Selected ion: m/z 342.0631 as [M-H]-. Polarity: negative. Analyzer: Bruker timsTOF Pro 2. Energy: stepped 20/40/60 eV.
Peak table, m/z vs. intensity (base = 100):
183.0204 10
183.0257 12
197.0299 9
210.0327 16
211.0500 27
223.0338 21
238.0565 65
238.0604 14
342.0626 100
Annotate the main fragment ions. 238.0604 C11H7F3N3-. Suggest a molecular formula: C15H13ClF3N3O. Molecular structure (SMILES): Cc1cc(NC(=O)C2CC2)n(-c2cc(C(F)(F)F)ccc2Cl)n1.
